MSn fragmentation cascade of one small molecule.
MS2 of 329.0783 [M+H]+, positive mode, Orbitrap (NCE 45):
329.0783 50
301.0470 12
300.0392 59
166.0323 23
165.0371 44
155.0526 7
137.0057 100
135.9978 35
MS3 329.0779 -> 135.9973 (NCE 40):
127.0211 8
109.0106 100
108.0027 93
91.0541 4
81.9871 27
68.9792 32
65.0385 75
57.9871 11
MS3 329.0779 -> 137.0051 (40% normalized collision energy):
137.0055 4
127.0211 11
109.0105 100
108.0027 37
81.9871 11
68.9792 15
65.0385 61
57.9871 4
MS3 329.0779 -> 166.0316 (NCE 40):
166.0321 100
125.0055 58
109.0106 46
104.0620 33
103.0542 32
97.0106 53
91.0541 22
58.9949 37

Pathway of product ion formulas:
C17H17N2OS2+ -(C10H13N2S)-> C7H4OS+
C17H17N2OS2+ -(C10H12N2S)-> C7H5OS+
C17H17N2OS2+ -(C9H9NS)-> C8H8NOS+
Formula	C17H16N2OS2
Smiles	CCSc1cccc(C(=O)Nc2ccc3nc(C)sc3c2)c1
